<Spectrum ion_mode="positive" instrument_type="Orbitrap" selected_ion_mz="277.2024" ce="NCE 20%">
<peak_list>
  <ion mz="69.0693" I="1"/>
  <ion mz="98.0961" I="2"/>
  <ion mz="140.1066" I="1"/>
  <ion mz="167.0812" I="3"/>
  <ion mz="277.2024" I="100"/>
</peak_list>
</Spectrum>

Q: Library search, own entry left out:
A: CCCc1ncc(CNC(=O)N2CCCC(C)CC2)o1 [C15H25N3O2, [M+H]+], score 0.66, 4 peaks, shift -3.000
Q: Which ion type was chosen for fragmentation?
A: [M+H]+
Q: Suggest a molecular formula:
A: C15H24N4O
Q: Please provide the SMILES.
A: CCc1nc(C)cc(NCC2CCN(C(C)=O)CC2)n1
